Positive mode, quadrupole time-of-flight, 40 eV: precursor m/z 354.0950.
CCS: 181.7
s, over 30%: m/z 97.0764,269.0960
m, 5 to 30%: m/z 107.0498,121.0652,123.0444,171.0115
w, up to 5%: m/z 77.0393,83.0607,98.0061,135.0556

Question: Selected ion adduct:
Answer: [M+H]+
Question: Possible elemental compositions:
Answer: C15H19N3O3S2 (+2.7 ppm), C15H19F4NS2 (-5.0 ppm), C8H22ClFN5O3PS (+6.7 ppm); 99 CHNOPSFCl formulas within 10 ppm
Question: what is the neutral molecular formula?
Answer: C15H19N3O3S2
Question: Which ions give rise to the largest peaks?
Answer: 269.0960 C12H17N2O3S+; 171.0115 C7H7O3S+; 107.0498 C7H7O+; 97.0764 C5H9N2+
Question: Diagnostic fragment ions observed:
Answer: 77.0393 = phenyl
Question: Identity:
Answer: 1-(4-methoxybenzenesulfonyl)-4-[(1,3-thiazol-2-yl)methyl]piperazine
Question: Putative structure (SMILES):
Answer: COc1ccc(S(=O)(=O)N2CCN(Cc3nccs3)CC2)cc1
